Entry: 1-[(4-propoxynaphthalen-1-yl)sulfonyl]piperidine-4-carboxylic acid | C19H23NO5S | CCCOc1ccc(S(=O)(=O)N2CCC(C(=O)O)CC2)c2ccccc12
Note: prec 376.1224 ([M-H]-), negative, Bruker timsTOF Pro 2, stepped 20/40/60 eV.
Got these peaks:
S [over 30%]: 142.042 [C10H6O-] 376.123 [C19H22NO5S-]. M [5 to 30%]: 158.038 170.061 185.097 [C13H13O-] 206.005 234.023 [C11H8NO3S-] 249.060 [C13H13O3S-] 332.134 [C18H22NO3S-]. W [up to 5%]: 64.971 [HO2S-] 77.965 [NO2S-] 157.053 264.071 [C13H14NO3S-] 334.077 [C16H16NO5S-].
Collision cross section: 186.6
